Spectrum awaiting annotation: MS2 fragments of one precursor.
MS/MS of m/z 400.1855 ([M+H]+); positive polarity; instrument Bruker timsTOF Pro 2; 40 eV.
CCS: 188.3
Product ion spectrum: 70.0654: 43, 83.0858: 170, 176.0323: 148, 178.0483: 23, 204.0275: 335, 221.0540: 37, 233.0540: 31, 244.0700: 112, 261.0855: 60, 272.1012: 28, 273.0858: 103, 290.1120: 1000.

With [M+H]+ as the ion type, we get M = 400.1855 - 1.0073 = 399.1782.
Of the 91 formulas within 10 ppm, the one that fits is C19H24F3N3O3 (+3.1 ppm, RDBE 8).
Subformula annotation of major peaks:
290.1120 C12H15F3N3O2+, loss of C7H10O
244.0700 C10H9F3N3O+, loss of C9H16O2
204.0275 C8H5F3NO2+, loss of C11H20N2O
176.0323 C7H5F3NO+, loss of C12H20N2O2
83.0858 C6H11+, loss of C13H14F3N3O3
These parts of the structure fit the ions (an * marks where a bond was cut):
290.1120 *N1CCC(NC(=O)c2ncccc2OCC(F)(F)F)C1
204.0275 *C(=O)c1ncccc1OCC(F)(F)F
176.0323 *c1ncccc1OCC(F)(F)F
83.0858 *C1CCCCC1
Formula C19H24F3N3O3 - structure O=C(NC1CCN(C(=O)C2CCCCC2)C1)c1ncccc1OCC(F)(F)F.
